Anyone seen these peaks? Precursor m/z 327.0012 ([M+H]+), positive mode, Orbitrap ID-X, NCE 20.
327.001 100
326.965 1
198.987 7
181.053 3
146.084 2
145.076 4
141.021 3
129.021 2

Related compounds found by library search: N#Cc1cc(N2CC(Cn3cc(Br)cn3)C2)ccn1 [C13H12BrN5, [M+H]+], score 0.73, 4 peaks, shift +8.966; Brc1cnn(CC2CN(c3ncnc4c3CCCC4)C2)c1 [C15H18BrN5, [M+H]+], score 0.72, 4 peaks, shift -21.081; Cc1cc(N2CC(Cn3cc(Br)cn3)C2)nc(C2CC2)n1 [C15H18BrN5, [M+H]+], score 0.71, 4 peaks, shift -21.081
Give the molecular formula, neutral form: C12H12BrClN4
Key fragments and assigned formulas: 198.987 C7H8BrN2+, 181.053 C9H10ClN2+, 145.076 C9H9N2+
Any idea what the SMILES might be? Clc1cnccc1N1CC(Cn2cc(Br)cn2)C1
